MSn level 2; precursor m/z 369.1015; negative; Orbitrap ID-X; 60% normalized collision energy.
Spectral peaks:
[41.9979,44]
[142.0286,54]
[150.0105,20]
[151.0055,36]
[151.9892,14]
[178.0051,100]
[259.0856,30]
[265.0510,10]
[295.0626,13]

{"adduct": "[M-H]-", "formula": "C20H19ClN2O3", "name": "ETHYL 7-CHLORO-4-{[(4-METHYLPHENYL)METHYL]AMINO}-2-OXO-1,2-DIHYDROQUINOLINE-3-CARBOXYLATE", "smiles": "CCOC(=O)c1c(NCc2ccc(C)cc2)c2ccc(Cl)cc2[nH]c1=O"}
